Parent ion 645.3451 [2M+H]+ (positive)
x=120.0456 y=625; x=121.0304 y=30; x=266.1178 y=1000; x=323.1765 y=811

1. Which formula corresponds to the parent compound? C20H22N2O2
2. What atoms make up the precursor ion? C40H45N4O4+
3. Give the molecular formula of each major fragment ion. 323.1765 C20H23N2O2+; 266.1178 C17H16NO2+; 120.0456 C7H6NO+
4. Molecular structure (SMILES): Cc1ccc(CCC(=O)Nc2ccc(C(=O)NC3CC3)cc2)cc1
5. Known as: N-cyclopropyl-4-[3-(4-methylphenyl)propanamido]benzamide
6. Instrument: Bruker timsTOF Pro 2
7. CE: stepped 20/40/60 eV
8. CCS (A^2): 250.5
